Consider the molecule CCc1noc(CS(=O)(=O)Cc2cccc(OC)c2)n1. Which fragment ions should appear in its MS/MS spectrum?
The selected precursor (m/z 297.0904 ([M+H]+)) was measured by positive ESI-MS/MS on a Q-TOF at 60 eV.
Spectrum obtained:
• 65.038|9 <C5H5+>
• 77.038|36 <C6H5+>
• 78.046|43 <C6H6+>
• 91.054|100 <C7H7+>
• 94.042|2 <C6H6O+>
• 103.055|4 <C8H7+>
• 106.042|15 <C7H6O+>
• 121.065|54 <C8H9O+>
